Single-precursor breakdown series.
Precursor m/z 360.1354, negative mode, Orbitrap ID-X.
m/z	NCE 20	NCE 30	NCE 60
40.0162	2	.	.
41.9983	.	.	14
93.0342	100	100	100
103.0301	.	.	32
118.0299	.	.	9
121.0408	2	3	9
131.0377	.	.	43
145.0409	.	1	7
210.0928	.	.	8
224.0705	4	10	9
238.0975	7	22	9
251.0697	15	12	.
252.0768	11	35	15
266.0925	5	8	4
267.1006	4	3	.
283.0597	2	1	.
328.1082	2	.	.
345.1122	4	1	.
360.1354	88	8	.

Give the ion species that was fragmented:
[M-H]-
Peak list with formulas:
252.0768 C14H10N3O2-, 238.0975 C14H12N3O-, 131.0377 C8H5NO-, 103.0301 C6H3N2-, 93.0342 C6H5O-, 41.9983 CNO-
Formula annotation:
C21H19N3O3
Enter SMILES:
COc1ccc(C=NNC(=O)c2cccnc2)cc1COc1ccccc1
